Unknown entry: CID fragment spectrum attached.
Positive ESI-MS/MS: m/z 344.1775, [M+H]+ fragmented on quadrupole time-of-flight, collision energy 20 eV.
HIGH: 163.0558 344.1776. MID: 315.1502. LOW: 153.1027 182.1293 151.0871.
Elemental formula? C19H22FN3O2
Proposed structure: Cc1c(CNCC2CCOC2c2ccnn2C)oc2ccc(F)cc12
What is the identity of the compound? [(5-fluoro-3-methyl-1-benzofuran-2-yl)methyl]({[(2R,3S)-2-(1-methyl-1H-pyrazol-5-yl)oxolan-3-yl]methyl})amine
